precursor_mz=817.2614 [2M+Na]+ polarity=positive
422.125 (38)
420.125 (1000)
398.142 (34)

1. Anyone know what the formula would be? C22H23NO4S
2. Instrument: Bruker timsTOF Pro 2
3. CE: stepped 20/40/60 eV
4. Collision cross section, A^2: 269.1
